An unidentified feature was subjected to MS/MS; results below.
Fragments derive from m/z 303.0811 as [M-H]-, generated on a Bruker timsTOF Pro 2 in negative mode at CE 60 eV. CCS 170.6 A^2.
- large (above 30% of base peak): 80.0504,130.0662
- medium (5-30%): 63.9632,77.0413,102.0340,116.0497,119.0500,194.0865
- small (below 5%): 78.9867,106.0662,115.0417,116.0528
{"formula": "C15H16N2O3S", "smiles": "Cc1[nH]ccc1C(=O)N(C)C1CS(=O)(=O)c2ccccc21"}
